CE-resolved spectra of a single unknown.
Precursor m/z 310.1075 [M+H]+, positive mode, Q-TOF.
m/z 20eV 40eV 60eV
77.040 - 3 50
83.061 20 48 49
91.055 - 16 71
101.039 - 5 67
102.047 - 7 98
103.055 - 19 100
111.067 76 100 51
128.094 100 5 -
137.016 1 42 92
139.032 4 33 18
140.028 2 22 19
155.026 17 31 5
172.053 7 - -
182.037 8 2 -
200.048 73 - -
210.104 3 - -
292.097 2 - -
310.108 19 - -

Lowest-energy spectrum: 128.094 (C4H10N5+) on top. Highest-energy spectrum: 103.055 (C8H7+) on top.
Product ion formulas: 200.048 C9H11ClNO2+, 155.026 C8H8ClO+, 139.032 C8H8Cl+, 137.016 C8H6Cl+, 128.094 C4H10N5+, 111.067 C4H7N4+, 103.055 C8H7+, 102.047 C8H6+. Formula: C13H16ClN5O2. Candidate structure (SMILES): OC(Cc1ccccc1Cl)C(=O)NC(C)(C)c1nnn[nH]1.
